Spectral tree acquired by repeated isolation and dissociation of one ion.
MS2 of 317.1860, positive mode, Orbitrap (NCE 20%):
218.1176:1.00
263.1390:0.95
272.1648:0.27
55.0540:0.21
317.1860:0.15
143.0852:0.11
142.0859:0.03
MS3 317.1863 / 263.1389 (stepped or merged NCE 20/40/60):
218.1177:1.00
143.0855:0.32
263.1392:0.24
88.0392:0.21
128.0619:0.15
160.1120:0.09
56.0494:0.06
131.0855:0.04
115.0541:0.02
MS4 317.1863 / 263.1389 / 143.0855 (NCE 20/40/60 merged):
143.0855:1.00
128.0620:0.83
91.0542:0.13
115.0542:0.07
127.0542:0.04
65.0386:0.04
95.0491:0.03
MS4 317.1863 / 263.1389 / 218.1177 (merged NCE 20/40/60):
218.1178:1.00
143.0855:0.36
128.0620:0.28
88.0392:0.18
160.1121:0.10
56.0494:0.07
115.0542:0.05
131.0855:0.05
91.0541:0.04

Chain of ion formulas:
C18H25N2O3+, minus C4H6 gives C14H19N2O3+, minus C3H8N2O3 gives C11H11+
C18H25N2O3+, minus C4H6 gives C14H19N2O3+, minus CH3NO gives C13H16NO2+
- Anyone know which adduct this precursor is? [M+H]+
- Candidate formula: C18H24N2O3
- Output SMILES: C1CN(C(=O)COCC2CC2)CCC1(C(N)=O)c1ccccc1
- What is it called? 1-[2-(cyclopropylmethoxy)acetyl]-4-phenylpiperidine-4-carboxamide
